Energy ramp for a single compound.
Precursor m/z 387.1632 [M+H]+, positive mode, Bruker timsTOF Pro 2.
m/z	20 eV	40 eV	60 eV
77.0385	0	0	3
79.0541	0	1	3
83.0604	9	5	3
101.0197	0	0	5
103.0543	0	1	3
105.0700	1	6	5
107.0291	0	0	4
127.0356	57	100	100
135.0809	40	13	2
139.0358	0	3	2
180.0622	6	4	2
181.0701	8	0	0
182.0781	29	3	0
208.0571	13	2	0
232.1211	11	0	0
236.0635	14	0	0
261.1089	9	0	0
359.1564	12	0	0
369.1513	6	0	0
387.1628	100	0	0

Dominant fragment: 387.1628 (C20H21F2N4O2+) at low energy, 127.0356 (C7H5F2+) at high energy.
{"fragments": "236.0635 C11H8F2N3O+; 135.0809 C9H11O+; 127.0356 C7H5F2+", "formula": "C20H20F2N4O2", "smiles": "c1(OC)cccc(CCNC(=O)c2nnn(Cc3ccc(F)cc3F)c2C)c1"}
